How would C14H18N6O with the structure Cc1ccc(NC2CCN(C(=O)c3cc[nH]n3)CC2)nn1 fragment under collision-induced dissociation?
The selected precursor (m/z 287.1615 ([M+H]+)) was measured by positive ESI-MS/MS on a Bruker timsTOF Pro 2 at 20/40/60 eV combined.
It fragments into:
84.082	16	C5H10N+
95.025	60	C4H3N2O+
110.072	16	C5H8N3+
122.072	2	C6H8N3+
124.051	11	C5H6N3O+
178.098	10	C9H12N3O+
193.146	18	C10H17N4+
204.089	4
269.152	3	C14H17N6+
287.163	100	C14H19N6O+
